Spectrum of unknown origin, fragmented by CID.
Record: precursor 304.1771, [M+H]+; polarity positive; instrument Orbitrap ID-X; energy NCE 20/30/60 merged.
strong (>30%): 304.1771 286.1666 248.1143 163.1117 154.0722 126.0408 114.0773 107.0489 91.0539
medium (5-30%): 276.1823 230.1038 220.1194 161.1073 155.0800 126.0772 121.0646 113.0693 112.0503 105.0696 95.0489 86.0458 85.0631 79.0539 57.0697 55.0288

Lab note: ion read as [M+H]+, so M = 304.1771 - 1.0073 = 303.1698 Da.
Candidates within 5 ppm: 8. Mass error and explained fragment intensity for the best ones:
C15H21N5O2 +1.0 ppm, 100%
C12H22FN5O3 -2.8 ppm, 85%
C10H22ClN9 +3.8 ppm, 74%
C13H26N3O3P -4.5 ppm, 59%
The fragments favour C15H21N5O2 (+1.0 ppm; RDBE 8).
Can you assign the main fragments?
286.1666 C15H20N5O+, loss of water (H2O)
248.1143 C11H14N5O2+, loss of C4H8
163.1117 C11H15O+, loss of C4H7N5O
154.0722 C5H8N5O+, loss of C10H14O
126.0408 C3H4N5O+, loss of C12H18O
114.0773 C3H8N5+, loss of C12H14O2
107.0489 C7H7O+, loss of C8H15N5O
91.0539 C7H7+, loss of C8H15N5O2; benzyl/tropylium
79.0539 C6H7+, loss of C9H15N5O2
Likely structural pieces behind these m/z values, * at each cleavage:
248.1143 *c1ccc(OCC(=O)Nc2nnn(CC)n2)cc1
163.1117 *COc1ccc(C(C)CC)cc1
154.0722 *CC(=O)Nc1nnn(CC)n1
114.0773 *Nc1nnn(CC)n1
On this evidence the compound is 2-[4-(butan-2-yl)phenoxy]-N-(2-ethyl-2H-tetrazol-5-yl)acetamide (C15H21N5O2), SMILES O(CC(=O)Nc1nnn(CC)n1)c1ccc(C(C)CC)cc1.
